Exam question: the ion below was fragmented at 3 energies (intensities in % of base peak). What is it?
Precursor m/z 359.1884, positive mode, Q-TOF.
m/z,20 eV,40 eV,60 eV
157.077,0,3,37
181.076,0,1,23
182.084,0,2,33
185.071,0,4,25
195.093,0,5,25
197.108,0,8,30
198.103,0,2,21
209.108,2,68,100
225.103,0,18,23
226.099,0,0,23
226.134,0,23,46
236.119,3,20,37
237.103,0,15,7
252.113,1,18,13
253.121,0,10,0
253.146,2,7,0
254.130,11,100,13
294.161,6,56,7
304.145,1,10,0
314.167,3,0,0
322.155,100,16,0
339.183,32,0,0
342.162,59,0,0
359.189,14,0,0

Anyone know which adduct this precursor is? [M+H]+. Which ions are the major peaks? 342.162 C19H21FN3O2+; 339.183 C19H23N4O2+; 322.155 C19H20N3O2+; 304.145 C19H18N3O+; 252.113 C15H14N3O+; 237.103 C15H13N2O+; 236.119 C12H15FN3O+; 226.134 C14H16N3+. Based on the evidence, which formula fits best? C19H23FN4O2. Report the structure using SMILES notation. O=C(N)c1cn(-c2ccccc2)nc1C1CCCN(C(=O)C(C)(C)F)C1.
